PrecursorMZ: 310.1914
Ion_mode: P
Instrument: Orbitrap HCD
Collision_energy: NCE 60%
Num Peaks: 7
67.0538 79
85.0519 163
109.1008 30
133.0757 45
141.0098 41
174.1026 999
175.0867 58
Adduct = [M+H]+
Neutral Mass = 309.1841
Precursor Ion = C19H24N3O+
Fragments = 174.1026 C10H12N3+, 109.1008 C8H13+, 85.0519 C4H7NO+, 67.0538 C5H7+
Formula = C19H23N3O
Class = Benzodiazines
Smiles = Cc1nc2ccc(NC(=O)CC3CC4CCC3C4)cc2nc1C
Name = 2-bicyclo[2.2.1]hept-2-yl-N-(2,3-dimethylquinoxalin-6-yl)acetamide
